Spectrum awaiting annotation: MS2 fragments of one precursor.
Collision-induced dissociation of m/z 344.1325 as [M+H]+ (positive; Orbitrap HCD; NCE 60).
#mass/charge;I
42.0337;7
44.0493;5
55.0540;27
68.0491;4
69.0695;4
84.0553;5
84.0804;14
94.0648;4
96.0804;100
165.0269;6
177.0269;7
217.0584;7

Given [M+H]+, one obtains M = 344.1325 - 1.0073 = 343.1252 Da.
There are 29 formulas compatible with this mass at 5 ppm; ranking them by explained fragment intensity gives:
C12H21N7OS2 +0.9 ppm, 100%
C14H16F3N5O2 -1.1 ppm, 100%
C9H17ClF3N9 +1.4 ppm, 100%
C11H17N7O6 +3.5 ppm, 100%
While C14H16F3N5O2 and C11H17N7O6 explain an equal share of the peaks, the assignment goes to C14H16F3N5O2 (-1.1 ppm, RDBE 8).
Major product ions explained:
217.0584 C9H8F3N2O+, loss of C5H9N3O
177.0269 C6H4F3N2O+, loss of C8H13N3O
165.0269 C5H4F3N2O+, loss of C9H13N3O
96.0804 C6H10N+, loss of C8H7F3N4O2
84.0804 C5H10N+, loss of C9H7F3N4O2; tetrahydropyridinium (piperidine type)
84.0553 C3H6N3+, loss of C11H11F3N2O2
55.0540 C4H7+, loss of C10H10F3N5O2
44.0493 C2H6N+, loss of C12H11F3N4O2
42.0337 C2H4N+, loss of C12H13F3N4O2
Substructures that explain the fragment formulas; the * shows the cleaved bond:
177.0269 *C(*)Oc1nccc(C(F)(F)F)n1
165.0269 *Oc1nccc(C(F)(F)F)n1
96.0804 *CN1CCC(*)CC1
84.0804 *C1CCN(*)CC1
Correct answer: n1c(CN2CCC(Oc3nccc(C(F)(F)F)n3)CC2)noc1C with formula C14H16F3N5O2
